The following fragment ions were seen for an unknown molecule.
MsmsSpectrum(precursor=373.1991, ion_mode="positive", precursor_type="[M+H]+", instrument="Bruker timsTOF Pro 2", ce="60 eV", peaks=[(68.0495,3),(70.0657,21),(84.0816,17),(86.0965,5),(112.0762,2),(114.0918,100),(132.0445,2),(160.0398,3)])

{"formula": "C18H24N6O3", "smiles": "c1cc(C(=O)Nc2cnn(CCN3CCOCC3)c2)ccc1CNC(N)=O", "name": "4-[(carbamoylamino)methyl]-N-{1-[2-(morpholin-4-yl)ethyl]-1H-pyrazol-4-yl}benzamide"}
